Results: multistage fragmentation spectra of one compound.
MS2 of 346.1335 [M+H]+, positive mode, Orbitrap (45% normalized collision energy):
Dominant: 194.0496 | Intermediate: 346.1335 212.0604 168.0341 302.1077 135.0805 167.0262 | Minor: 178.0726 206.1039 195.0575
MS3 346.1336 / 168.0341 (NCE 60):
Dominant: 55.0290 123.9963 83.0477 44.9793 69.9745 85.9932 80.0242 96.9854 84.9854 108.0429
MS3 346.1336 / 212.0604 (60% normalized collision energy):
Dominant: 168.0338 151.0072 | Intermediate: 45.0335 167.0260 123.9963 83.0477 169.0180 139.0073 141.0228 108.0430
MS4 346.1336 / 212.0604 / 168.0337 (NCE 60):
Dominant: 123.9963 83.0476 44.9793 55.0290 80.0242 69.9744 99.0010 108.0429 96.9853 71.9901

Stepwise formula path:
C16H20N5O2S+, minus C11H14O2 gives C5H6N5S+
C16H20N5O2S+, minus C9H10O gives C7H10N5OS+, minus C2H4O gives C5H6N5S+
Molecular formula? C16H19N5O2S
Putative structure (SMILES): Cc1ccc(OCCn2c(SCCO)nc3c(N)ncnc32)cc1
